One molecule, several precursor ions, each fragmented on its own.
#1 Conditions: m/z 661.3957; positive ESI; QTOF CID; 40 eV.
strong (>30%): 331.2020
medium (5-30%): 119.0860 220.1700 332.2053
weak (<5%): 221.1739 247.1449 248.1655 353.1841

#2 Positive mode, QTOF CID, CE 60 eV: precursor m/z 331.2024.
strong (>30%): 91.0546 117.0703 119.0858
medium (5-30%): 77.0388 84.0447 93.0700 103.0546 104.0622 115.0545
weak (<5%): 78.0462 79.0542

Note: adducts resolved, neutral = 330.1942 from 661.3957 as [2M+H]+; 330.1951 from 331.2024 as [M+H]+.
Which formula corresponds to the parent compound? C19H26N2O3. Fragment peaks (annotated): from the [M+H]+ precursor, 119.0858 C9H11+; 117.0703 C9H9+; 103.0546 C8H7+; 91.0546 C7H7+; 84.0447 C4H6NO+. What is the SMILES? Cc1ccc(CCN(CC2CCCO2)C(=O)C2CCC(=O)N2)cc1. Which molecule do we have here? N-[2-(4-methylphenyl)ethyl]-5-oxo-N-[(oxolan-2-yl)methyl]pyrrolidine-2-carboxamide.
